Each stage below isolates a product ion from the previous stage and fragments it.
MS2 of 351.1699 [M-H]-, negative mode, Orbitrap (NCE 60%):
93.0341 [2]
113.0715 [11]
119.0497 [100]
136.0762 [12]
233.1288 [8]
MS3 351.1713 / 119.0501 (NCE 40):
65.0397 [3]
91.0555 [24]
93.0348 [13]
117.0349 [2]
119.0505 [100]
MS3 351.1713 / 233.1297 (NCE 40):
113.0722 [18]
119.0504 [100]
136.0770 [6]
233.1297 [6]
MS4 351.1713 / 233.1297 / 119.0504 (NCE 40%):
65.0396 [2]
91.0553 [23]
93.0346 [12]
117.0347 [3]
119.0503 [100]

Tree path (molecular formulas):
C21H23N2O3-, minus C13H16N2O2 gives C8H7O-
C21H23N2O3-, minus C8H6O gives C13H17N2O2-, minus C5H10N2O gives C8H7O-
Formula: C21H24N2O3
Smiles: CC(NC(=O)C1CCCN1C(=O)Cc1ccccc1)c1cccc(O)c1
